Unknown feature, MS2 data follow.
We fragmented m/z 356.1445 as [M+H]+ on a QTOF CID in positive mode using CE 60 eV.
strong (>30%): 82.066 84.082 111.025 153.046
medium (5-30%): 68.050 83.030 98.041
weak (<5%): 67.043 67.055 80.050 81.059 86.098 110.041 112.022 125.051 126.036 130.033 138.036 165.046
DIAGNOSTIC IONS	84.082 = tetrahydropyridinium (piperidine type)
FORMULA	C16H22FN3O3S
RDBE	7
GROUPS	aniline nitrogen, sulfonamide, benzene ring, piperidine, aryl fluoride
SMILES	CC(C)CS(=O)(=O)N1CCC(Nc2nc3cc(F)ccc3o2)CC1
